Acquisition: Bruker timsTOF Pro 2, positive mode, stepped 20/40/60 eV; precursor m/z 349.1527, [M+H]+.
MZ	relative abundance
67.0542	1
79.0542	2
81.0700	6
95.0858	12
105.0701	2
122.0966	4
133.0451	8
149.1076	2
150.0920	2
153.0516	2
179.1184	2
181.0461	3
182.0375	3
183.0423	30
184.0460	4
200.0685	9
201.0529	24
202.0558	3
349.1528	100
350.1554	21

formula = C19H19F3N2O
smiles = N#CC1(CC(=O)NCC#Cc2ccc(C(F)(F)F)cc2)CCCCC1
